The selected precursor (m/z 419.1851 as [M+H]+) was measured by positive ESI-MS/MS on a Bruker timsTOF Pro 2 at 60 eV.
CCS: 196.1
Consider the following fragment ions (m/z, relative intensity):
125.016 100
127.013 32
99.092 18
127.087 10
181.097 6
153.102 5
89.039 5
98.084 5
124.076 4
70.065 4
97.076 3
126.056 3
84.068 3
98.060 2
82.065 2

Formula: C21H27ClN4O3
Smiles: O=C(CN1CCN(C(=O)C2CC(=O)N(Cc3ccccc3Cl)C2)CC1)NC1CC1
Name: 2-(4-{1-[(2-chlorophenyl)methyl]-5-oxopyrrolidine-3-carbonyl}piperazin-1-yl)-N-cyclopropylacetamide
